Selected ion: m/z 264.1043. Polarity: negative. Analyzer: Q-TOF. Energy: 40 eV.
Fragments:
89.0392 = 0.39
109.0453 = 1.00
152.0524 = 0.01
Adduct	[M-H]-
Candidate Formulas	C14H16FNO3 (+0.6 ppm), C9H17ClFN5O (+3.8 ppm), C9H16F5NO2 (+5.5 ppm), C12H15F4NO (+9.8 ppm); 17 CHNOPSFCl formulas within 10 ppm
Formula	C14H16FNO3
Groups	carboxylic acid; amide; benzene ring; aryl fluoride
Smiles	Cc1ccc(C(=O)NC2(C(=O)O)CCCC2)cc1F
Name	1-(3-fluoro-4-methylbenzamido)cyclopentane-1-carboxylic acid
